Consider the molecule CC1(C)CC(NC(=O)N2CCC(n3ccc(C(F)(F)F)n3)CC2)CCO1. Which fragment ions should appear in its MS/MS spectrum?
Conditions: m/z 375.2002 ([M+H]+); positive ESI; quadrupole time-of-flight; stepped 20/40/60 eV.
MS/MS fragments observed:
over 30% at m/z 246.0860 263.1122.
5 to 30% at m/z 84.0813 95.0861 113.0967 137.0329 220.1068 301.1277 319.1388 375.2014.
up to 5% at m/z 110.0607 203.0801 289.1277.
CCS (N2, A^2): 179.9
